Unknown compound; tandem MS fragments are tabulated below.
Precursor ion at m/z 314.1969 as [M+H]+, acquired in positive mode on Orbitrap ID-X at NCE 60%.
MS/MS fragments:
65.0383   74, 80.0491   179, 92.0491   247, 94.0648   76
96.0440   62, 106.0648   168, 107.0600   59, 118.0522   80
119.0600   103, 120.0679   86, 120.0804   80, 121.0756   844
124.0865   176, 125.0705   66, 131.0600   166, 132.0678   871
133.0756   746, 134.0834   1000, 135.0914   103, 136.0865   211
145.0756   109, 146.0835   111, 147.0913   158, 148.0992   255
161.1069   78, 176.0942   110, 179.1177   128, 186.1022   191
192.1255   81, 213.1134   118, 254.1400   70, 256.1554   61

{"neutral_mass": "313.1903", "precursor_ion": "C17H24N5O+", "fragments": "134.0834 C8H10N2+, 132.0678 C8H8N2+, 121.0756 C7H9N2+", "formula": "C17H23N5O", "rdbe": "9", "groups": "aniline nitrogen, pyridine, morpholine, pyrimidine", "smiles": "Cc1cnc(NCc2ccnc(N3CCOC(C)C3)c2)nc1C"}
